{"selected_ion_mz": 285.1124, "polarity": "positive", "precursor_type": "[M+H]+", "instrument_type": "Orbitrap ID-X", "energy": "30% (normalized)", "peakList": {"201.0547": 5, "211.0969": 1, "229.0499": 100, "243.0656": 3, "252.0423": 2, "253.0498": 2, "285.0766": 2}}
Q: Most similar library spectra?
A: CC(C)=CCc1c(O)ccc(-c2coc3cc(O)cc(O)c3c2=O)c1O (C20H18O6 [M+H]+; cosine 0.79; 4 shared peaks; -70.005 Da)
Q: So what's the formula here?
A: C17H16O4
Q: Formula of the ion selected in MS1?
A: C17H17O4+
Q: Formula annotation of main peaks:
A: 229.0499 C13H9O4+; 201.0547 C12H9O3+
Q: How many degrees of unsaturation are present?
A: 10
Q: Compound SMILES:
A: COc1c2ccoc2c(CC=C(C)C)c2oc(=O)ccc12
Q: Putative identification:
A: Swietenocoumarin B
